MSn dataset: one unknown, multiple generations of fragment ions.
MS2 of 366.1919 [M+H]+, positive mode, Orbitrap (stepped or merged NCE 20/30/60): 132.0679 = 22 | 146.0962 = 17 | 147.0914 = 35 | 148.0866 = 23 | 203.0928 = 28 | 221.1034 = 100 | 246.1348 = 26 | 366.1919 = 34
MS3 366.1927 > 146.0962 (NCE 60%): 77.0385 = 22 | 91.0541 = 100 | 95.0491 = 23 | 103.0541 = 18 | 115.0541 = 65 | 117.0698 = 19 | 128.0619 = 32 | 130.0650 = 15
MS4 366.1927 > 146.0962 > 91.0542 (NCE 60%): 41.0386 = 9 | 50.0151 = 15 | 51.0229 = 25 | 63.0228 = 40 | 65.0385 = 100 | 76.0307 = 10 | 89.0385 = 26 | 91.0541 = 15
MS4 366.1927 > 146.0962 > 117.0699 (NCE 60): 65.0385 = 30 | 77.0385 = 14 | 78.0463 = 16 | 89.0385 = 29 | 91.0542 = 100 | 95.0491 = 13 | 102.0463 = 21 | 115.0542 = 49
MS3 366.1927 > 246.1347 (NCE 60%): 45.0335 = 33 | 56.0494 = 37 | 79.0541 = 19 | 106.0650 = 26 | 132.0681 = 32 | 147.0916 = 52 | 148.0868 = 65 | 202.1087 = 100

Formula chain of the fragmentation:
C20H24N5O2+ -(C10H12N4O2)-> C10H12N+ -(C3H5N)-> C7H7+
C20H24N5O2+ -(C10H12N4O2)-> C10H12N+ -(CH3N)-> C9H9+
C20H24N5O2+ -(C8H8O)-> C12H16N5O+
Formula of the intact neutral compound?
C20H23N5O2
Output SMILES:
Cc1nn(C)c(C)c1-c1cc(C(=O)N2CCOC(c3ccccc3)C2)[nH]n1
